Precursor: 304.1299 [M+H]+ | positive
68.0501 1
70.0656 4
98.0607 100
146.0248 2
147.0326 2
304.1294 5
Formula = C15H17N3O4
Smiles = COc1cc(C#N)ccc1OCC(=O)NC1CC(=O)N(C)C1
Instrument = Bruker timsTOF Pro 2
Collision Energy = stepped 20/40/60 eV
Ccs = 178.8
